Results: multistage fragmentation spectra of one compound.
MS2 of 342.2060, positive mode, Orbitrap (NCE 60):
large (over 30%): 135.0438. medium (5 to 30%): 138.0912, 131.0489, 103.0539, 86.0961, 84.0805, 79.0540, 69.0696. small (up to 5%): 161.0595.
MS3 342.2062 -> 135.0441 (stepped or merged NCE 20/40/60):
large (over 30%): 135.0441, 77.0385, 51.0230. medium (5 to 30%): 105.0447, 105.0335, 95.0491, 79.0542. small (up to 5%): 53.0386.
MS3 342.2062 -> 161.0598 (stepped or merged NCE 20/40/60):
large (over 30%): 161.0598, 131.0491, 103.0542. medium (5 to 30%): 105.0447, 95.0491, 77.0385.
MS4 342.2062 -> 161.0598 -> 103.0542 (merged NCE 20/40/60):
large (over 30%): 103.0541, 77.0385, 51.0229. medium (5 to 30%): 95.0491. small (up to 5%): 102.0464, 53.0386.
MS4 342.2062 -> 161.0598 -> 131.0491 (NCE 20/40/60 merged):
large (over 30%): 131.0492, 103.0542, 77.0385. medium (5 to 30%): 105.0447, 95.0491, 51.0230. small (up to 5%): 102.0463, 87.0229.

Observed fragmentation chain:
C21H28NO3+ -(C13H21NO)-> C8H7O2+
C21H28NO3+ -(C11H19NO)-> C10H9O2+ -(C2H2O2)-> C8H7+
C21H28NO3+ -(C11H19NO)-> C10H9O2+ -(CH2O)-> C9H7O+
adduct: [M+H]+
formula: C21H27NO3
smiles: O=C(C=CCCCCC=Cc1ccc2c(c1)OCO2)N1CCCCC1
name: Pipernonaline
main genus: Piper
